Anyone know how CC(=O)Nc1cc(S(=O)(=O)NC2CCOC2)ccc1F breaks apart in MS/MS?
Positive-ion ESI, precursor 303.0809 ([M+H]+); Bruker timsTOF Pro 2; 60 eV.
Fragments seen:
|| m/z || I(rel) || label ||
|| 126.037 || 2 ||  ||
|| 124.057 || 5 || C7H7FN+ ||
|| 111.049 || 3 ||  ||
|| 110.041 || 100 || C6H5FN+ ||
|| 97.046 || 2 || C6H6F+ ||
|| 90.034 || 62 || C6H4N+ ||
|| 83.030 || 27 ||  ||
Ion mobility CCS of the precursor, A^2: 160.3
